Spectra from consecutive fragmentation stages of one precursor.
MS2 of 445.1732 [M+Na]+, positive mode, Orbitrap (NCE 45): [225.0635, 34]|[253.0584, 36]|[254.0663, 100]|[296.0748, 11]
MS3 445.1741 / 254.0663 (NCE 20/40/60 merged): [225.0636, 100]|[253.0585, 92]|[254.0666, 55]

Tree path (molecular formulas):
C24H26N2NaO5+, minus C12H15O2 gives C12H11N2NaO3+
- Formula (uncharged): C24H26N2O5
- Resolved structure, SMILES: COc1ccc(NC(=O)c2ccco2)cc1NC(=O)COc1cc(C)ccc1C(C)C
